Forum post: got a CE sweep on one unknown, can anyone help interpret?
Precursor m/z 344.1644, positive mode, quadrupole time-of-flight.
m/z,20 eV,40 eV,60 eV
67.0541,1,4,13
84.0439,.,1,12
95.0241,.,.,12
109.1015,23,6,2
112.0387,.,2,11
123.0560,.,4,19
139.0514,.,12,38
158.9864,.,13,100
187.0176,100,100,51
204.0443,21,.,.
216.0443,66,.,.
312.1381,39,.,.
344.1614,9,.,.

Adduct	[M+H]+
Formula	C15H25N3O4S
Smiles	COC1CCC(C)(CNS(=O)(=O)c2cnn3c2OCCC3)CC1
